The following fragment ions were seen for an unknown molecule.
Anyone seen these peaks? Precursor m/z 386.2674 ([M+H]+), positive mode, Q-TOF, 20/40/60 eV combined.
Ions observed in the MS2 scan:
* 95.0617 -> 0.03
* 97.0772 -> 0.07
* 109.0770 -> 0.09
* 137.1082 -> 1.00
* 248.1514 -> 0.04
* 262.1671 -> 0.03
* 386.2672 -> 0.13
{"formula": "C20H31N7O", "smiles": "Cc1nc(C(=O)N(C)Cc2cn(C)nc2C(C)C)nc(N2CCC(N)C2)c1C"}
